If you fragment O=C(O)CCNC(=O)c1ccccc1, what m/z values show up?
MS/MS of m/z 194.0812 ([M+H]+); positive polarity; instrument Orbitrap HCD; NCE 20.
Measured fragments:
(72.0441 4) <C3H6NO+>; (105.0332 100) <C7H5O+>; (134.0599 6) <C8H8NO+>; (176.0707 13) <C10H10NO2+>
